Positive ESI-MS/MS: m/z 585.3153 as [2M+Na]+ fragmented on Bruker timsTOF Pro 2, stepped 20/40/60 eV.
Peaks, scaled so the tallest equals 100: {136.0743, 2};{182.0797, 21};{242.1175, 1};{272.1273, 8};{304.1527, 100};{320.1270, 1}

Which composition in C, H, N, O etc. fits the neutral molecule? C15H23NO4. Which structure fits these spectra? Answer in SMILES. COCC1(C(=O)O)CCCN1C(=O)C=C1CCCCC1. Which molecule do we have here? 1-(2-cyclohexylideneacetyl)-2-(methoxymethyl)pyrrolidine-2-carboxylic acid.
